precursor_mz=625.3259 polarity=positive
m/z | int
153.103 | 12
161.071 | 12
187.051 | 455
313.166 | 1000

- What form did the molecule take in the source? [2M+H]+
- What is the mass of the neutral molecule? 312.1586
- Anyone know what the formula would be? C17H20N4O2
- What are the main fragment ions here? 313.166 C17H21N4O2+; 187.051 C10H7N2O2+
- What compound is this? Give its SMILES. c1cc(C)cc2ncc(C(=O)N3C4CCNCC3CC4)c(=O)n12
- Instrument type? Bruker timsTOF Pro 2
- Which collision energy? stepped 20/40/60 eV
- CCS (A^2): 241.7
